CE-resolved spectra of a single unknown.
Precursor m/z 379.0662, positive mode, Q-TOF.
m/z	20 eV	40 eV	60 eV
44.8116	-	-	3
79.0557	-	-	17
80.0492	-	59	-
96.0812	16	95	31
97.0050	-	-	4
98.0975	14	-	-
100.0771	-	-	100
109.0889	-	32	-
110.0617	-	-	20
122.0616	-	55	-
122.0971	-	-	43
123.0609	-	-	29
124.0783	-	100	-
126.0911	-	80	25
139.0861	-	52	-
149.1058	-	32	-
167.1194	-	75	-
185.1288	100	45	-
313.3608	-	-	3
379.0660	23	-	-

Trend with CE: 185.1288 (C9H17N2O2+) dominant early, 100.0771 (C5H10NO+) dominant late.
ADDUCT	[M+H]+
FRAGMENTS	185.1288 C9H17N2O2+; 167.1194 C9H15N2O+; 149.1058 C9H13N2+; 139.0861 C7H11N2O+; 126.0911 C7H12NO+; 122.0971 C8H12N+; 122.0616 C7H8NO+; 110.0617 C6H8NO+
FORMULA	C15H20Cl2N2O3S
SMILES	NC(=O)CC1(O)CCCN(CCS(=O)c2cc(Cl)ccc2Cl)C1
